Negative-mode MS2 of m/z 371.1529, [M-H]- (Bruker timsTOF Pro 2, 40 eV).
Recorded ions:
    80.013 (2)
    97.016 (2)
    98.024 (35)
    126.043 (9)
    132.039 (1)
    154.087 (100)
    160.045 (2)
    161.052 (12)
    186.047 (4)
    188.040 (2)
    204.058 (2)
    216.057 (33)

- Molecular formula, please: C19H21FN4O3
- Key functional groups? amide, benzene ring, pyrazole, aryl fluoride
- Inferred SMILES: CC(C)(C)OCc1cc(CNC(=O)c2c[nH]nc2-c2ccc(F)cc2)no1
